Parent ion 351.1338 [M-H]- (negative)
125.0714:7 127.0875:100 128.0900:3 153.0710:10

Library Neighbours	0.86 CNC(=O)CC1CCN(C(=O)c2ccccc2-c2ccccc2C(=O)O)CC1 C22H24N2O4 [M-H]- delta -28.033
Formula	C20H20N2O4
Fragments	153.0710 C12H9-, 127.0875 C6H11N2O-, 125.0714 C6H9N2O-
Rdbe	12
Smiles	NC(=O)C1CCN(C(=O)c2ccccc2-c2ccccc2C(=O)O)CC1
Instrument	Bruker timsTOF Pro 2
Collision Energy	40 eV
Ccs	177.8
